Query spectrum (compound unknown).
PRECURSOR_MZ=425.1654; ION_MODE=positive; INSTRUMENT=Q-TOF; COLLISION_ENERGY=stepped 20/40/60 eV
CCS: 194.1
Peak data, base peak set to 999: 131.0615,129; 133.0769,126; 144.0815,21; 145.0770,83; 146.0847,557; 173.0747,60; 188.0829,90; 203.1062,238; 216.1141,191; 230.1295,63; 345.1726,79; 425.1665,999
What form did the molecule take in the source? [M+H]+. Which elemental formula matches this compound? C22H24N4O3S. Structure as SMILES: CS(=O)(=O)Cc1nc2ccccc2n1CC(=O)NCCCn1ccc2ccccc21.
